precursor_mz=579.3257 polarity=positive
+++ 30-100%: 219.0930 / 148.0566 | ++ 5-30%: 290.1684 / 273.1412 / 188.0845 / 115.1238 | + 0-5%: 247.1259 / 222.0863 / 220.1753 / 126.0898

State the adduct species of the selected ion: [2M+H]+
Monoisotopic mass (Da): 289.1590
Assigned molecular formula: C16H20FN3O
Record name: 1-(2,2-dimethylpiperazin-1-yl)-2-(6-fluoro-1H-indol-3-yl)ethan-1-one
2D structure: CC1(C)CNCCN1C(=O)Cc1c[nH]c2cc(F)ccc12
MS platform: Bruker timsTOF Pro 2
Which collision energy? 60 eV
Collision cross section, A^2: 231.0
